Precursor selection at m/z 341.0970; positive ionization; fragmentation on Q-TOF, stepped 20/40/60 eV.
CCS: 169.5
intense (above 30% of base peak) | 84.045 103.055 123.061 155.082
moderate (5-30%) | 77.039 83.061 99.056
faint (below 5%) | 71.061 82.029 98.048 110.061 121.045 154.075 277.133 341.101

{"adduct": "[M+H]+", "neutral_mass": "340.0893", "candidate_formulas": "C15H17FN2O4S (+1.2 ppm), C10H20F4N2O2S2 (-1.5 ppm), C7H16ClF3N6O4 (+6.9 ppm), C18H19ClF2S (+9.8 ppm); 94 CHNOPSFCl formulas within 10 ppm", "formula": "C15H17FN2O4S", "groups": "amide; sulfone; benzene ring; aryl fluoride", "smiles": "Cc1cc(NC(=O)C(C)S(=O)(=O)C(C)c2ccc(F)cc2)on1"}
